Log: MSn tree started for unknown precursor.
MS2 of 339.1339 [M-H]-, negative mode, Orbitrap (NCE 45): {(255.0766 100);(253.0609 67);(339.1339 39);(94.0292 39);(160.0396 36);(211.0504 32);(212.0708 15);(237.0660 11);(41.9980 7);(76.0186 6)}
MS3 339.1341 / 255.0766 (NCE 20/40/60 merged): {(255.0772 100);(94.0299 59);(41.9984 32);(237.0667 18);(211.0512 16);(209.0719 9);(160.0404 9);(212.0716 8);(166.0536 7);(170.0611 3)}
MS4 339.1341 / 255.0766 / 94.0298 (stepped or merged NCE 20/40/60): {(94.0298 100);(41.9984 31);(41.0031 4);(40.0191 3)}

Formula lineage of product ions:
C19H19N2O4-, minus C5H8O gives C14H11N2O3-, minus C9H7NO2 gives C5H4NO-
Question: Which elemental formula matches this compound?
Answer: C19H20N2O4
Question: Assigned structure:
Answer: CC(=O)c1cccc(NC(=O)c2ccc(OC3CCOCC3)nc2)c1
